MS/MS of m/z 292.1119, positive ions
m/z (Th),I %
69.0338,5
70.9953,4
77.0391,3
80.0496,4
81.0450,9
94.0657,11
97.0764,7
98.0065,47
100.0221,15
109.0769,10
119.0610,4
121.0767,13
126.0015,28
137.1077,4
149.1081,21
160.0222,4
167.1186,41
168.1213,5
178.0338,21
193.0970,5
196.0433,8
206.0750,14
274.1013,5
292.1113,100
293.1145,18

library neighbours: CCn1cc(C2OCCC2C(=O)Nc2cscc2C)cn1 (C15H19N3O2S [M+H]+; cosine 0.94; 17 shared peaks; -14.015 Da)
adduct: [M+H]+
candidate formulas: C14H14F5N (-0.1 ppm), C14H17N3O2S (+1.6 ppm), C11H15F6NO (-4.0 ppm); 36 CHNOPSFCl formulas within 10 ppm
formula: C14H17N3O2S
smiles: CCn1cc(C2OCCC2C(=O)Nc2ccsc2)cn1
name: (2S,3S)-2-(1-ethyl-1H-pyrazol-4-yl)-N-(thiophen-3-yl)oxolane-3-carboxamide
instrument: Bruker timsTOF Pro 2
collision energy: 20/40/60 eV combined
ccs: 173.6
